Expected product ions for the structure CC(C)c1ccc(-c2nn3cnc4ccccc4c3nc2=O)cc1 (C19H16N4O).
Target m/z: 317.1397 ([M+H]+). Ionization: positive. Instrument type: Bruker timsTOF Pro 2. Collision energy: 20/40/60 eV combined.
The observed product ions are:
m/z | rel_int | annotation
91.054 | 0.27 | C7H7+
102.034 | 0.25 | 
119.086 | 0.12 | C9H11+
129.045 | 0.60 | 
146.097 | 0.16 | 
172.051 | 0.33 | 
275.093 | 0.05 | C16H11N4O+
317.140 | 1.00 | C19H17N4O+
CCS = 177.7
